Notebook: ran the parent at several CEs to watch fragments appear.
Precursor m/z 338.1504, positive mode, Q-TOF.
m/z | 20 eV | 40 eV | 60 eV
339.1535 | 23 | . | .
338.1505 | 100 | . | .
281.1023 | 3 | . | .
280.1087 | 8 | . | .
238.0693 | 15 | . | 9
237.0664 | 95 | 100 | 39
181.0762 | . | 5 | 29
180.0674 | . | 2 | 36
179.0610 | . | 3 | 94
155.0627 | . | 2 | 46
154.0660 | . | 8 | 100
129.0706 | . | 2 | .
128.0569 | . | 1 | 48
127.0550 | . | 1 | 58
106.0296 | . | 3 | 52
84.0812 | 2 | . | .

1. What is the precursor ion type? [M+H]+
2. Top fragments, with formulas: 237.0664 C14H9N2O2+; 181.0762 C12H9N2+; 179.0610 C12H7N2+; 155.0627 C10H7N2+
3. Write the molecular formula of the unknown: C19H19N3O3
4. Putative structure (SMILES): CC1CN(C(=O)c2cc(-c3ccco3)nn2-c2ccccc2)CCO1
